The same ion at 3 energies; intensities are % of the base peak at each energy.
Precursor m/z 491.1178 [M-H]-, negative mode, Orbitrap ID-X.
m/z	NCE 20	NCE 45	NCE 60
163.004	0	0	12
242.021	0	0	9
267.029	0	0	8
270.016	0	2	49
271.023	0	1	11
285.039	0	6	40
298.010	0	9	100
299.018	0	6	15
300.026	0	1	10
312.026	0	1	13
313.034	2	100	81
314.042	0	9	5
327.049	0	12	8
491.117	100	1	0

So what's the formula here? C23H24O12
Can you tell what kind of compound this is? Flavonoid glycosides
NP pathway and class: Shikimates and Phenylpropanoids / Flavonoids / Flavones
Q: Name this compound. jaceoside
Deduced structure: COc1cc(-c2cc(=O)c3c(O)c(OC)c(OC4OC(CO)C(O)C(O)C4O)cc3o2)ccc1O
